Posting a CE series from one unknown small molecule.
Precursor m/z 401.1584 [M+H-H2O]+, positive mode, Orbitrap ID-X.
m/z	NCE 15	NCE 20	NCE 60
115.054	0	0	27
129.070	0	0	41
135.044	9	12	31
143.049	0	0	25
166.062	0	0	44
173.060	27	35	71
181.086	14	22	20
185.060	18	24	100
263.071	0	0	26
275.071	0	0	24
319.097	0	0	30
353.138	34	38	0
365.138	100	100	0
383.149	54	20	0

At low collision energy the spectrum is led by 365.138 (C22H21O5+); at high energy, 185.060 (C12H9O2+) takes over.
Question: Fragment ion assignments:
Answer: 383.149 C22H23O6+; 365.138 C22H21O5+; 353.138 C21H21O5+; 319.097 C20H15O4+; 275.071 C18H11O3+; 263.071 C17H11O3+; 185.060 C12H9O2+; 181.086 C10H13O3+
Question: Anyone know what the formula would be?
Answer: C22H26O8
Question: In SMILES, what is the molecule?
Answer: COc1cc(C2c3cc4c(cc3C(O)C(CO)C2CO)OCO4)cc(OC)c1OC
Question: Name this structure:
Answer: Picropodophyllol
